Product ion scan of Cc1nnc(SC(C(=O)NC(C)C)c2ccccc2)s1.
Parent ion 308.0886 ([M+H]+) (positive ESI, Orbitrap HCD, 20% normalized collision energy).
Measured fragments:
masses = [58.0650, 104.0494, 106.0650, 145.0759, 148.1119, 176.1070, 221.0203, 249.0151, 308.0887]
heights = [8, 5, 2, 5, 100, 15, 9, 38, 3]
ion = ["C3H8N+", "C7H6N+", "C7H8N+", "", "C10H14N+", "C11H14NO+", "C10H9N2S2+", "C11H9N2OS2+", "C14H18N3OS2+"]
